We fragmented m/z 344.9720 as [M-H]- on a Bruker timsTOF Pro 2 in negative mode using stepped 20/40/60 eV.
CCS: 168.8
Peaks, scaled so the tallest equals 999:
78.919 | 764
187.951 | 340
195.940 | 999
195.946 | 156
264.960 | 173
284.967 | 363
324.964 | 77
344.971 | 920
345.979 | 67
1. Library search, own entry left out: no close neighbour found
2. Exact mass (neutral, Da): 345.9787
3. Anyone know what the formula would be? C12H12BrFN2O2S
4. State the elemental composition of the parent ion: C12H11BrFN2O2S-
5. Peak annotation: 284.967 C10H7BrFN2O2-, 195.940 C7H3BrNO-, 78.919 Br-
6. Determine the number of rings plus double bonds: 7
7. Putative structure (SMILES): O=C(Nc1cc(Br)ccc1F)C(=O)N1CCSCC1
